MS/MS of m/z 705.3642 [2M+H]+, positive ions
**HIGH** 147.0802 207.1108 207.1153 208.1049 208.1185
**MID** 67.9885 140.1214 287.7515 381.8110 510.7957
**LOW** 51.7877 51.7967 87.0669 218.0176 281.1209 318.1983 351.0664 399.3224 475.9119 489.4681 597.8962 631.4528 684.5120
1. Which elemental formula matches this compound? C21H24N2O3
2. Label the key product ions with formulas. 207.1108 C11H15N2O2+, 147.0802 C10H11O+, 67.9885 C3O2+
3. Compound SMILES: Cc1ccc2c(c1C)OCC2NC(=O)c1cc2c([nH]c1=O)CCCCC2
4. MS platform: Bruker timsTOF Pro 2
5. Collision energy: 40 eV
6. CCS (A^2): 248.1
